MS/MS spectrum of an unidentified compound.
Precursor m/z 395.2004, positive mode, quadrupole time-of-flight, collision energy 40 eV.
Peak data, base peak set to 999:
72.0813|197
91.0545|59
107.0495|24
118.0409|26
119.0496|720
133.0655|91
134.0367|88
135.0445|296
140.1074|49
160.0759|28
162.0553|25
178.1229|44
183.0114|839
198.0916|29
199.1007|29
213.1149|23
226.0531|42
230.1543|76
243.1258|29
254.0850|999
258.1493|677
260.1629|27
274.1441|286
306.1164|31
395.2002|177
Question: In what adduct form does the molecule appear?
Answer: [M+H]+
Question: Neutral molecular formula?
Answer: C20H30N2O4S
Question: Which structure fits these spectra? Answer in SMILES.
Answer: CCN(CC)S(=O)(=O)c1ccc(C)c(C(=O)N2CCC3(CCCOC3)C2)c1
